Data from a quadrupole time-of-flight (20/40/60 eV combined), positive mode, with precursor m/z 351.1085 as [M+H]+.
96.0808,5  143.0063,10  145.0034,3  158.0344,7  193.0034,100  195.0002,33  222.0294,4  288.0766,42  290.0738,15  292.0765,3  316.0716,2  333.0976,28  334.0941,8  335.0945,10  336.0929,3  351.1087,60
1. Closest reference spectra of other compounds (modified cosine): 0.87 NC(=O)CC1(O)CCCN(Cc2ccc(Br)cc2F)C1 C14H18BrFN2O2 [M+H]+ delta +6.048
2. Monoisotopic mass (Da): 350.1009
3. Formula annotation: C15H18ClF3N2O2
4. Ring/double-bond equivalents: 6
5. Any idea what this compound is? 2-(1-{[2-chloro-5-(trifluoromethyl)phenyl]methyl}-3-hydroxypiperidin-3-yl)acetamide
6. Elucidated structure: C(F)(F)(F)c1ccc(Cl)c(CN2CCCC(O)(CC(N)=O)C2)c1
